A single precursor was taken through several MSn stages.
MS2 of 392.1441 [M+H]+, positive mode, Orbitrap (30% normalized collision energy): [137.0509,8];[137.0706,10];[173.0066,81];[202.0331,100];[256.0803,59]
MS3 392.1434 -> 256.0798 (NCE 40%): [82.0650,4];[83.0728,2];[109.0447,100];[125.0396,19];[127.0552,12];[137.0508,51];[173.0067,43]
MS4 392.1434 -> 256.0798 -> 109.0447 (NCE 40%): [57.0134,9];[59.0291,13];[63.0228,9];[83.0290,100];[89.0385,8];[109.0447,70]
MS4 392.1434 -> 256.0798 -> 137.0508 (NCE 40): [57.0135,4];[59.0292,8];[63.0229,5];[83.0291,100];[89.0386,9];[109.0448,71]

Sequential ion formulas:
C19H23FN3O3S+ -(C7H8N2O)-> C12H15FNO2S+ -(C5H9NO2S)-> C7H6F+
C19H23FN3O3S+ -(C7H8N2O)-> C12H15FNO2S+ -(C8H4F)-> C4H11NO2S+
1. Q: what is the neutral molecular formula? C19H22FN3O3S
2. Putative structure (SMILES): Cc1cc(F)ccc1S(=O)(=O)N1CCC(COc2ccc(C3CC3)nn2)C1
